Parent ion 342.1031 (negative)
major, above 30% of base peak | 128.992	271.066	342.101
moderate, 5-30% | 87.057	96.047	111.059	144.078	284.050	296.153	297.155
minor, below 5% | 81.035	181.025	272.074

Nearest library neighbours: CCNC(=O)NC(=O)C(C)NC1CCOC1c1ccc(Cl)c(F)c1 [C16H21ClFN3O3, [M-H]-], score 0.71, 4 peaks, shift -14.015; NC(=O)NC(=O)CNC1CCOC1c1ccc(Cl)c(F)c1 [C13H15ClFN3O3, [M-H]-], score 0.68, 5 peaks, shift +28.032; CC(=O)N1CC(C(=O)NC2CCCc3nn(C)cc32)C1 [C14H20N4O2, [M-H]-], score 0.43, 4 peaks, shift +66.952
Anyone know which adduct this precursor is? [M-H]-
Neutral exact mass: 343.1099
Possible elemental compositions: C15H19ClFN3O3 (+1.4 ppm), C15H21NO6S (+4.1 ppm), C14H22N3O3PS (-4.6 ppm); 68 CHNOPSFCl formulas within 10 ppm
Which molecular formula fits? C15H19ClFN3O3
Precursor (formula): C15H18ClFN3O3-
Rings/DBs: 7
Output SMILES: CCNC(=O)NC(=O)CNC1CCOC1c1ccc(Cl)c(F)c1
MS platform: Bruker timsTOF Pro 2
Which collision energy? stepped 20/40/60 eV
CCS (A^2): 188.6
